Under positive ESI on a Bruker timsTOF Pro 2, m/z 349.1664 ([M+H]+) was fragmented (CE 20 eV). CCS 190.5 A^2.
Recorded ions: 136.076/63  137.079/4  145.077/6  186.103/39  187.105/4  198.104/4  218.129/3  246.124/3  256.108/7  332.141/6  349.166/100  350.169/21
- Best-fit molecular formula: C20H20N4O2
- What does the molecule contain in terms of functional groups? lactam; methoxy; aniline nitrogen; benzene ring; pyrazole
- Which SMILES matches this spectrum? COc1ccccc1N1CCC(Nc2cnn(-c3ccccc3)c2)C1=O
